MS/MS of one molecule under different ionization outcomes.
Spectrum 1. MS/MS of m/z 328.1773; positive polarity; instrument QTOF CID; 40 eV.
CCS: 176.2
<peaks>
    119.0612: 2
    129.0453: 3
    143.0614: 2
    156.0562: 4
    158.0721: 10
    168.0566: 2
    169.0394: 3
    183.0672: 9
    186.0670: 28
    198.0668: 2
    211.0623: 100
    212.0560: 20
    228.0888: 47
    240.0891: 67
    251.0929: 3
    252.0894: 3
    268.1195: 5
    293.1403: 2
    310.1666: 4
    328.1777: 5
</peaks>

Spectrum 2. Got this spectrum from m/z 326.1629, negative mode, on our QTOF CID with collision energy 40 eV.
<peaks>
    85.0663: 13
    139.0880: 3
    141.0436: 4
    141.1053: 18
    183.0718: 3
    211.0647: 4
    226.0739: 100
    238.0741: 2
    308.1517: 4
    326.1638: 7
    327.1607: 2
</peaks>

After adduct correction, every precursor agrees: 327.1700 from 328.1773 as [M+H]+; 327.1702 from 326.1629 as [M-H]-.
Formula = C17H21N5O2
Fragments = from the [M+H]+ precursor, 268.1195 C14H14N5O+, 240.0891 C12H10N5O+, 228.0888 C11H10N5O+, 211.0623 C11H7N4O+, 183.0672 C10H7N4+
Smiles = CC(C)C(CO)CNc1nc2c(cnn2-c2ccccc2)c(=O)[nH]1
